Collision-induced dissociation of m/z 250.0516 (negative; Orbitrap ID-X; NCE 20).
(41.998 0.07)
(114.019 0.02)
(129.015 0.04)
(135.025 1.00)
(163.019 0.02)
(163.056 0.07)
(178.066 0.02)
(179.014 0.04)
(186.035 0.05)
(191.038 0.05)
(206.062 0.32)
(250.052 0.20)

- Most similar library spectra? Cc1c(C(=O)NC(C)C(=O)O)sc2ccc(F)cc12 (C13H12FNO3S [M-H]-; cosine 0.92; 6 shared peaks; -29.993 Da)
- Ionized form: [M-H]-
- What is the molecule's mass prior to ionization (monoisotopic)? 251.0594
- Neutral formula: C12H10FNO4
- Peak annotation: 206.062 C11H9FNO2-; 135.025 C8H4FO-; 41.998 CNO-
- Which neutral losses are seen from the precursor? CO2 (carbon dioxide) to 206.062
- Functional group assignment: carboxylic acid, amide, benzene ring, furan, aryl fluoride
- Identify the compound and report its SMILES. C(=O)(O)C(C)NC(=O)c1cc2cc(F)ccc2o1
